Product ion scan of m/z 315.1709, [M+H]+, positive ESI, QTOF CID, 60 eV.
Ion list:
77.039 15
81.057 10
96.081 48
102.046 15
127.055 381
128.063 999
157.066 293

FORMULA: C18H22N2O3
SMILES: NC(=O)CC1(O)CCCN(C(=O)c2ccc3c(c2)CCC=C3)C1
